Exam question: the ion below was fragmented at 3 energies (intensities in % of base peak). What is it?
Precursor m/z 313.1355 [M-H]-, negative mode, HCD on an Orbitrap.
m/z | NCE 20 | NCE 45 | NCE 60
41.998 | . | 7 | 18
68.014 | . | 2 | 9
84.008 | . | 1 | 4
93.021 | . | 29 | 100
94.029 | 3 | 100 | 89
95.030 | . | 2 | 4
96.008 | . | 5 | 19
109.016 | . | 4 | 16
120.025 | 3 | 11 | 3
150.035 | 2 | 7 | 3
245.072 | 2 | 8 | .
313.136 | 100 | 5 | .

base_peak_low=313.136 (C18H18FN2O2-); base_peak_high=93.021 (C5H3NO-)
Formula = C18H19FN2O2
Smiles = O=C(NCc1ccc(F)cc1)c1ccnc(OC2CCCC2)c1
